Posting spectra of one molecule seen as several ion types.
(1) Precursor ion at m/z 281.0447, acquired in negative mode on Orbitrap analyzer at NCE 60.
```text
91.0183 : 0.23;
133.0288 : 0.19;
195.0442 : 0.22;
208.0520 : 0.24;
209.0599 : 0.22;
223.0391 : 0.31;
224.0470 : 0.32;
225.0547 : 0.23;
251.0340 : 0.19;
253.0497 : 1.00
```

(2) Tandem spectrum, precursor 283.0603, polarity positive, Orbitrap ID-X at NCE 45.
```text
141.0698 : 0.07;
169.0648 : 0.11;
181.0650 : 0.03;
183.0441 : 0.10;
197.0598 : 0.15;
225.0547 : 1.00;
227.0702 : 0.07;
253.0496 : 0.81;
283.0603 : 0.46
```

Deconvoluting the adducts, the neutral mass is 282.0520 from 281.0447 as [M-H]-; 282.0530 from 283.0603 as [M+H]+.
Best-fit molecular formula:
C16H10O5
Fragment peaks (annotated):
from the [M+H]+ precursor, 253.0496 C15H9O4+; 227.0702 C14H11O3+; 225.0547 C14H9O3+
Which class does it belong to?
Phenylpropanoids and polyketides > Isoflavonoids
Substance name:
Pseudobaptigenin
Propose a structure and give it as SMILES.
O=c1c(-c2ccc3c(c2)OCO3)coc2cc(O)ccc12
Usual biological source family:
Fabaceae
